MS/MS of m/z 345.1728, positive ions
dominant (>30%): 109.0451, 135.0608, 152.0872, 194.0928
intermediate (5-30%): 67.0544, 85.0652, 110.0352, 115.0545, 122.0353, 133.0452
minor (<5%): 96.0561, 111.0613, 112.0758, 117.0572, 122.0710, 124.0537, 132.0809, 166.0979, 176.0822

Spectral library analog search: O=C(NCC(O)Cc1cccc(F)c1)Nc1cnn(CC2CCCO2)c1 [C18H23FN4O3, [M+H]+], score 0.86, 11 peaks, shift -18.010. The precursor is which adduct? [M+H]+. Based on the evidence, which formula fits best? C18H21FN4O2. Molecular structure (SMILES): n1cc(NC(=O)NC2CC2c2cccc(F)c2)cn1CC1CCCO1. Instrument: Bruker timsTOF Pro 2. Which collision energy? 40 eV. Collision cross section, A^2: 187.2.
